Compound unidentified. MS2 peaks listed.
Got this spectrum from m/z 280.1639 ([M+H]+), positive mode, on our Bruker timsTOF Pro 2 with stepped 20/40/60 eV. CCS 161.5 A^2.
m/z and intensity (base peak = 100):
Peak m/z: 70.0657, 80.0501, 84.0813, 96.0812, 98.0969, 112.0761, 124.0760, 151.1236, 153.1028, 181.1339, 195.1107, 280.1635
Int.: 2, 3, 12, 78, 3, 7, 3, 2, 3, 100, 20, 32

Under [M+H]+, neutral M equals 280.1639 - 1.0073 = 279.1566 Da.
Taking C12H20F3N3O from the 10 candidates at 10 ppm (+2.8 ppm error, RDBE 3).
Diagnostic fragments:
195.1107 C8H14F3N2+, loss of C4H7NO
181.1339 C10H17N2O+, loss of C2H4F3N
112.0761 C6H10NO+, loss of C6H11F3N2
96.0812 C6H10N+, loss of C6H11F3N2O
84.0813 C5H10N+, loss of C7H11F3N2O; tetrahydropyridinium (piperidine type)
Substructure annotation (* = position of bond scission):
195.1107 *CN1CCCC(NCC(F)(F)F)C1
181.1339 *C1CCCN(CC(=O)NC2CC2)C1
96.0812 *CN1CCCC(*)C1
84.0813 *C1CCCN(*)C1
Compound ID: N-cyclopropyl-2-{3-[(2,2,2-trifluoroethyl)amino]piperidin-1-yl}acetamide; molecular formula C12H20F3N3O; SMILES O=C(CN1CCCC(NCC(F)(F)F)C1)NC1CC1
